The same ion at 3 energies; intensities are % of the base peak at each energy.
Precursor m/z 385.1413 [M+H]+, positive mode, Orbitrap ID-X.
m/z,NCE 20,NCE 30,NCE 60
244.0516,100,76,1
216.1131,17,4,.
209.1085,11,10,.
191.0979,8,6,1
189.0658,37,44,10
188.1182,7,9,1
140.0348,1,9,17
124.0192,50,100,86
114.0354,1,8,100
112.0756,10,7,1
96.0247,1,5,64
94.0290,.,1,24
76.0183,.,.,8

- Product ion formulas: 124.0192 C6H3FNO+, 96.0247 C5H3FN+, 94.0290 C5H4NO+
- Top-ranked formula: C18H17FN6O3
- Connectivity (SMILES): c1(-n2cc(CCN(CC)C(=O)c3cncc(F)c3)nn2)cncc(C(=O)O)c1
